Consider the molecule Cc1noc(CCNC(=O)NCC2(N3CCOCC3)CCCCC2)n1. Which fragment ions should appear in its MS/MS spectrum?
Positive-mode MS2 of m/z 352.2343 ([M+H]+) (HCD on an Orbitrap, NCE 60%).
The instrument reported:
43.0177 31 C2H3O+
55.0176 37 C3H3O+
57.0445 201 C2H5N2+
58.0285 30 C2H4NO+
67.0539 107 C5H7+
70.0284 57 C3H4NO+
70.0648 75 C4H8N+
83.0237 66 C3H3N2O+
88.0754 516 C4H10NO+
95.0852 355 C7H11+
98.0234 48
99.0550 999 C4H7N2O+
111.0551 83 C5H7N2O+
112.1118 96 C7H14N+
128.0816 95 C5H10N3O+
154.0610 207 C6H8N3O2+
